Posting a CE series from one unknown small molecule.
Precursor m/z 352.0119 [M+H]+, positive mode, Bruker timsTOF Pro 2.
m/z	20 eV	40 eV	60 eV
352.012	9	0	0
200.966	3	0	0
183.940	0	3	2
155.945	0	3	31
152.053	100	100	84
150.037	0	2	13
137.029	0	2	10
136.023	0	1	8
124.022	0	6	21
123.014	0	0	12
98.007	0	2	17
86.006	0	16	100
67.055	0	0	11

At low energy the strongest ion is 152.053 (C8H10NS+), but at high energy 86.006 (C3H4NS+) outgrows it.
List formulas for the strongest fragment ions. 155.945 C5H3BrN+; 152.053 C8H10NS+; 150.037 C8H8NS+; 137.029 C7H7NS+; 124.022 C6H6NS+; 123.014 C6H5NS+; 98.007 C4H4NS+; 86.006 C3H4NS+
Identify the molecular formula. C14H14BrN3OS
Structure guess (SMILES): O=C(NC1(c2nccs2)CCCC1)c1ccc(Br)cn1
